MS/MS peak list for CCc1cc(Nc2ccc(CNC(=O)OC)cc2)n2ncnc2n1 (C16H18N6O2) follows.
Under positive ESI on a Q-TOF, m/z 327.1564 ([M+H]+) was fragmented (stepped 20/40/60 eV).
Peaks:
95.0354 : 10 | 96.0557 : 8 | 123.0669 : 37 | 137.0825 : 4 | 240.1254 : 20 C13H14N5+ | 252.1248 : 34 C14H14N5+ | 295.1306 : 40 C15H15N6O+ | 327.1572 : 100 C16H19N6O2+
Collision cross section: 184.7
